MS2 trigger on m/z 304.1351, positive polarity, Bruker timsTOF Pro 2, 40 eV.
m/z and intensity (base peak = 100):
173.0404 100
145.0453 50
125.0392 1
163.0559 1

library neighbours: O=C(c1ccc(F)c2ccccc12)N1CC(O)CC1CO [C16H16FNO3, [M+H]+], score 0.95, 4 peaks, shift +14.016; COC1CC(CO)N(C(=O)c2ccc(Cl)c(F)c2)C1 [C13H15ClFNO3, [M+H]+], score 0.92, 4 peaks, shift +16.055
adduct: [M+H]+
formula: C17H18FNO3
fragments: 173.0404 C11H6FO+; 145.0453 C10H6F+
smiles: C1(CO)CC(OC)CN1C(=O)c1ccc(F)c2ccccc12
